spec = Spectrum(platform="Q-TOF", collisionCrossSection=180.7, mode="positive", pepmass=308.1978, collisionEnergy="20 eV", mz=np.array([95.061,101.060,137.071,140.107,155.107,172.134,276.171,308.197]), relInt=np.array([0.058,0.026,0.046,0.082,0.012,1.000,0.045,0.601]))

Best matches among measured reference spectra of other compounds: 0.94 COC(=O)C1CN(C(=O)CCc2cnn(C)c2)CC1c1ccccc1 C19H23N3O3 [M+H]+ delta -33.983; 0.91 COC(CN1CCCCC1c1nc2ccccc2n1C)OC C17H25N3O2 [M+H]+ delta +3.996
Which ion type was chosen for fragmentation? [M+H]+
Exact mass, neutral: 307.1896
Q: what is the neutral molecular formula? C16H25N3O3
Formula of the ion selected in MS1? C16H26N3O3+
Can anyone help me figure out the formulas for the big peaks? 276.171 C15H22N3O2+; 172.134 C9H18NO2+; 140.107 C8H14NO+; 137.071 C7H9N2O+; 95.061 C5H7N2+
SMILES: COC(=O)C1CCN(C(=O)CCc2cnn(C)c2)C1C(C)C
